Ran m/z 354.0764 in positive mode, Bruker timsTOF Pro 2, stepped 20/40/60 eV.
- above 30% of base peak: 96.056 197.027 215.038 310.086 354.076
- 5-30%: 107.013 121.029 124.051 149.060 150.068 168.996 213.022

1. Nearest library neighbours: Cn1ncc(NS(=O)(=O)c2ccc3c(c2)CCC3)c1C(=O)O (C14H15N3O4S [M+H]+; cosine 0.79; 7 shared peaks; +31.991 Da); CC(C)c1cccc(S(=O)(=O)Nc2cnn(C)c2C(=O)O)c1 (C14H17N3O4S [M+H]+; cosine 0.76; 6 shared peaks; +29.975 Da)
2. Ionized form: [M+H]+
3. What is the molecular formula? C14H15N3O6S
4. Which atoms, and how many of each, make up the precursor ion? C14H16N3O6S+
5. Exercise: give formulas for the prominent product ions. 310.086 C13H16N3O4S+, 215.038 C9H11O4S+, 197.027 C9H9O3S+, 107.013 C6H3O2+, 96.056 C4H6N3+
6. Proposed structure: Cn1ncc(NS(=O)(=O)c2ccc3c(c2)OCCCO3)c1C(=O)O
7. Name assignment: 4-(3,4-dihydro-2H-1,5-benzodioxepine-7-sulfonamido)-1-methyl-1H-pyrazole-5-carboxylic acid
